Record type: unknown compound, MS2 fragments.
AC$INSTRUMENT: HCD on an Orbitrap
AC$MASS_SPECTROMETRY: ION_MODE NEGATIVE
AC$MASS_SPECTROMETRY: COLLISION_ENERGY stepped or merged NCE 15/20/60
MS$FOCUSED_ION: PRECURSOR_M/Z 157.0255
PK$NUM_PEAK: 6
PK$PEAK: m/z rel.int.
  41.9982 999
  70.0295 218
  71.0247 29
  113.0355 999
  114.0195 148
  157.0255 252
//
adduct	[M-H]-
formula	C5H6N2O4
smiles	O=C1CC(C(=O)O)NC(=O)N1
name	L-Dihydroorotic acid
